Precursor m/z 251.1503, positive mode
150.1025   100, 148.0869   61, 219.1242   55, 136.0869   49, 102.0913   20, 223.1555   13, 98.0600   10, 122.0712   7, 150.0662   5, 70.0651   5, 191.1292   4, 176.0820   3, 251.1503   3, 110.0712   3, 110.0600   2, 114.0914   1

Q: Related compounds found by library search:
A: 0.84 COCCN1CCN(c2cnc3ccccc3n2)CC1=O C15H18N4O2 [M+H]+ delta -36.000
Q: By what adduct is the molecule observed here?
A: [M+H]+
Q: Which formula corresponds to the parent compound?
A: C12H18N4O2
Q: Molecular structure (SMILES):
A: COCCN1CCN(c2nccc(C)n2)CC1=O
Q: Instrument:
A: Orbitrap ID-X
Q: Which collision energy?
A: NCE 30
